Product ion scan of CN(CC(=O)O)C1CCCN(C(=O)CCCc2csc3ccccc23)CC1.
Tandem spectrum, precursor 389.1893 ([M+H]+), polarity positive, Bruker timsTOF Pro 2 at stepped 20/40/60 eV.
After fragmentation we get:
98.097 0.81 C6H12N+
147.027 0.21 C9H7S+
161.043 0.04 C10H9S+
175.058 0.16 C11H11S+
185.043 0.12 C12H9S+
203.053 0.46 C12H11OS+
300.143 1.00 C18H22NOS+
389.190 0.74 C21H29N2O3S+
CCS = 183.5
